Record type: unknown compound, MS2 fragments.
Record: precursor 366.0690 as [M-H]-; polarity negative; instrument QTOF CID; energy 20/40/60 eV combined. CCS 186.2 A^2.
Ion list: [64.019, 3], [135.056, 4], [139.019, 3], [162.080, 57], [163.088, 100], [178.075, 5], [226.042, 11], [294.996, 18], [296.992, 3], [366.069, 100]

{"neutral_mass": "367.0757", "precursor_ion": "C16H17ClN3O3S-", "fragments": "294.996 C12H8ClN2O3S-; 163.088 C9H11N2O-; 135.056 C7H7N2O-", "neutral_losses": "C4H9N (pyrrolidine) to 294.996", "formula": "C16H18ClN3O3S", "rdbe": "9", "groups": "amide; aniline nitrogen; sulfonamide; benzene ring; pyrrolidine; aryl chloride", "smiles": "Cc1ccc(NS(=O)(=O)c2c[nH]c(C(=O)N3CCCC3)c2)cc1Cl"}
